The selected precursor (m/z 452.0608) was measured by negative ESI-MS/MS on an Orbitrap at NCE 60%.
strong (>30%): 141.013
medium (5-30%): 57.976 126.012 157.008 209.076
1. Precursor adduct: [M+Cl]-
2. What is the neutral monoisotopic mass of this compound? 417.0914
3. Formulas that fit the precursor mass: C20H20ClN3O3S (0.0 ppm), C13H19F4N5O2S2 (-0.6 ppm), C12H18F3N5O6S (-3.8 ppm); 117 CHNOPSFCl formulas within 5 ppm
4. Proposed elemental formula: C20H20ClN3O3S
5. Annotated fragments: 209.076 C10H13N2OS-; 141.013 C5H5N2OS-; 126.012 C6H5ClN-
6. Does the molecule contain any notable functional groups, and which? imide, methoxy, benzene ring, aryl chloride
7. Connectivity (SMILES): CNC(=S)N(Cc1ccc(OC)cc1)C1CC(=O)N(c2ccc(Cl)cc2)C1=O
